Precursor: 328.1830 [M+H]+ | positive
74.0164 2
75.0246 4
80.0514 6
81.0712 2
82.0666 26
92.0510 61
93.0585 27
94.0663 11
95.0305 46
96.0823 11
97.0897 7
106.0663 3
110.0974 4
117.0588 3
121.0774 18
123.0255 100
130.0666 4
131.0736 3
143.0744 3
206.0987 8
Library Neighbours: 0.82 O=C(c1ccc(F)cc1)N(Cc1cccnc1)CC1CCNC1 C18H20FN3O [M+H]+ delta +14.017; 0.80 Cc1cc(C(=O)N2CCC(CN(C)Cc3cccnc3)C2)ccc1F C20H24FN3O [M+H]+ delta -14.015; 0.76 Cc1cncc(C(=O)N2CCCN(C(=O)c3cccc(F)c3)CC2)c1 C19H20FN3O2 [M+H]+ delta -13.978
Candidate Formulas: C17H27FNO2P (-1.9 ppm), C13H30ClN3O2S (+3.0 ppm), C19H22FN3O (+3.2 ppm); 29 CHNOPSFCl formulas within 10 ppm
Formula: C19H22FN3O
Rdbe: 10
Smiles: CC1CN(Cc2ccccn2)CCC1NC(=O)c1cccc(F)c1
Instrument: Bruker timsTOF Pro 2
Collision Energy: 60 eV
Ccs: 181.2
